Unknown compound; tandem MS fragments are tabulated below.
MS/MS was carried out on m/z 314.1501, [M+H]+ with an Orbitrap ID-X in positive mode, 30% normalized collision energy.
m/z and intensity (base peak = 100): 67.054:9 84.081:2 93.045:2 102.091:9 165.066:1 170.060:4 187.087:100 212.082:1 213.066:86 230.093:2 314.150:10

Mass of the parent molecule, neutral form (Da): 313.1426. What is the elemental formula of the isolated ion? C17H20N3O3+. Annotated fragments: 213.066 C12H9N2O2+, 187.087 C11H11N2O+, 170.060 C11H8NO+, 102.091 C5H12NO+, 67.054 C5H7+. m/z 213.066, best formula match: C12H9N2O2+. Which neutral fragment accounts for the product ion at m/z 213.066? C5H11NO. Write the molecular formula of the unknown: C17H19N3O3. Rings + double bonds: 10. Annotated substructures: alcohol; urea; benzene ring; pyridine. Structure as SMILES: O(c1ccccc1)c1cccc(NC(=O)NCC2CC(O)C2)n1.
